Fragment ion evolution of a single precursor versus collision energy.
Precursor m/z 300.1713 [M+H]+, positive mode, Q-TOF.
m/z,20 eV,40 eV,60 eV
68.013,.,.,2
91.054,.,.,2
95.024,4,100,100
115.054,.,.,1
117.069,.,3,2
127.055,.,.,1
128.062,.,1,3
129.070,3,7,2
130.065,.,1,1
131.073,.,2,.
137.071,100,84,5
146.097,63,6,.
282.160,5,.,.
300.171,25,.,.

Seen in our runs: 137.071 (C7H9N2O+) tops the low-energy scan, 95.024 (C4H3N2O+) tops the high-energy scan.
{"formula": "C17H21N3O2", "smiles": "CCCn1cc(C(=O)N2CCc3ccccc3C2CO)cn1"}
